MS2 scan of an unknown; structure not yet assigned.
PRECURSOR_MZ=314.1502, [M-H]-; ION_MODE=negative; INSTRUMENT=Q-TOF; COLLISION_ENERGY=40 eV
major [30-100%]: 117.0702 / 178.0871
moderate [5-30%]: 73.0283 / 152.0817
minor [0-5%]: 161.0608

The [M-H]- assignment implies a neutral mass of 314.1502 + 1.0073 = 315.1575 Da.
Elemental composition C17H21N3O3 (-2.6 ppm, RDBE 9), picked from 31 formulas within 10 ppm.
Product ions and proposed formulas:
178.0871 C10H12NO2-, loss of C7H8N2O
161.0608 C10H9O2-, loss of C7H11N3O
152.0817 C7H10N3O-, loss of C10H10O2
117.0702 C9H9-, loss of C8H11N3O3
73.0283 C3H5O2-, loss of C14H15N3O
The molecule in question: 3-[2-(3,5-dimethyl-1H-pyrazol-1-yl)acetamido]-2-methyl-3-phenylpropanoic acid (C17H21N3O3), SMILES Cc1cc(C)n(CC(=O)NC(c2ccccc2)C(C)C(=O)O)n1.
